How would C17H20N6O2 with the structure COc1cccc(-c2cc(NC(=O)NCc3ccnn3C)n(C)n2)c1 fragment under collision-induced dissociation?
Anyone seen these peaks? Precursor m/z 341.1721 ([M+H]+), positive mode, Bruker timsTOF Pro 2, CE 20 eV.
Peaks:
Dominant:
204.114 [C11H14N3O+], 230.093 [C12H12N3O2+], 341.172 [C17H21N6O2+]
Intermediate:
112.088 [C5H10N3+], 138.067 [C6H8N3O+]
CCS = 187.5
